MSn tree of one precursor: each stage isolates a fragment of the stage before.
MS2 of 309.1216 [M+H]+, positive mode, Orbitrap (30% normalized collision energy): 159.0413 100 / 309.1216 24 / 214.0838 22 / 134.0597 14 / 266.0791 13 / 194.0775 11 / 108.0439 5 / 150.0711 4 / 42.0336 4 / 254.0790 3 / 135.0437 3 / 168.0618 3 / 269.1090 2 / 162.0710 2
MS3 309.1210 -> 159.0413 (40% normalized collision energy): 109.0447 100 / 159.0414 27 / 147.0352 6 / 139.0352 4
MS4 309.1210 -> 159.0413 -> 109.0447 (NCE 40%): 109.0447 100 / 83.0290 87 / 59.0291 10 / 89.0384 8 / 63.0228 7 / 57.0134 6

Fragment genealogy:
C16H16F3N2O+ -(C8H10N2O)-> C8H6F3+ -(CF2)-> C7H6F+
{"formula": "C16H15F3N2O", "smiles": "FC(F)(F)c1ccccc1CN1CC(Oc2ccncc2)C1"}
